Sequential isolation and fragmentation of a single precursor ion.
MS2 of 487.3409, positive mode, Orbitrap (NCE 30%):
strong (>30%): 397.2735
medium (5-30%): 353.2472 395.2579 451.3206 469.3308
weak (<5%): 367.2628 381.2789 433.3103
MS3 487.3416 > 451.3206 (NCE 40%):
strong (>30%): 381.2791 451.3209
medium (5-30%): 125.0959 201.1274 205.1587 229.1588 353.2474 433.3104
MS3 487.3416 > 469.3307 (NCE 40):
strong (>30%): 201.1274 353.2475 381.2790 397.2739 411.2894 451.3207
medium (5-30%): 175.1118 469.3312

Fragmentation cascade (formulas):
C30H47O5+ -(H4O2)-> C30H43O3+
C30H47O5+ -(H2O)-> C30H45O4+
{"adduct": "[M+H]+", "formula": "C30H46O5", "name": "11-Anhydro-16-oxoalisol A", "smiles": "CC(CC(O)C(O)C(C)(C)O)C1=C2C=CC3C4(C)CCC(=O)C(C)(C)C4CCC3(C)C2(C)CC1=O"}
